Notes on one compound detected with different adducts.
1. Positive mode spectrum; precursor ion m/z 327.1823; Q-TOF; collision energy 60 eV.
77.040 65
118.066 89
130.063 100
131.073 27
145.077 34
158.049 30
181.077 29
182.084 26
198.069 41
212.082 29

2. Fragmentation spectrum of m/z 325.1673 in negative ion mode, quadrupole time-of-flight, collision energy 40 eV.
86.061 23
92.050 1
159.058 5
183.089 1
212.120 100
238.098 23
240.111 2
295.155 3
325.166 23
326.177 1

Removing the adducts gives 326.1750 from 327.1823 as [M+H]+, 326.1746 from 325.1673 as [M-H]-.
What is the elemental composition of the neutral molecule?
C18H22N4O2
Key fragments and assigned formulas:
from the [M-H]- precursor, 295.155 C17H19N4O-, 238.098 C14H12N3O-, 212.120 C13H14N3-, 86.061 C4H8NO-
Report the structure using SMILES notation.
Cc1c(C2CC2)nn(-c2ccccc2)c1NC(=O)N1CCOCC1
